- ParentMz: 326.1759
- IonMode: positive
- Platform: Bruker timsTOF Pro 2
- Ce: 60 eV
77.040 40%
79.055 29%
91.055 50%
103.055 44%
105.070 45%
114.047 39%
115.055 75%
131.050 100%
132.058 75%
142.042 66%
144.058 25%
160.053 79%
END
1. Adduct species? [M+H]+
2. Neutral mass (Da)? 325.1678
3. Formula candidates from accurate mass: C20H23NO3 (+2.6 ppm), C14H25F2NO5 (-4.5 ppm), C12H27N3O5S (+4.6 ppm), C13H20FN7O2 (+7.3 ppm); 29 CHNOPSFCl formulas within 10 ppm
4. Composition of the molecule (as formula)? C20H23NO3
5. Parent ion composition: C20H24NO3+
6. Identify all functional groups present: amide, methoxy, benzene ring
7. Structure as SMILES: COc1ccc(C2CC2C(=O)NCCc2ccccc2OC)cc1
